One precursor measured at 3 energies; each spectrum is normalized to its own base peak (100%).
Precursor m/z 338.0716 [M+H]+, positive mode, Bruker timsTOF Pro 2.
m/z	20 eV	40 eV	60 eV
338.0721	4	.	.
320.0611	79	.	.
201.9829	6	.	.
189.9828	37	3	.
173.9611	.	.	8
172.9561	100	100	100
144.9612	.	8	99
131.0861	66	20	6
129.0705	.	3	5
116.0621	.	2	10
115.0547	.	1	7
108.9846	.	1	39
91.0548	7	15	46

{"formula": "C17H17Cl2NO2", "smiles": "O=C(NCC(O)CCc1ccccc1)c1c(Cl)cccc1Cl"}
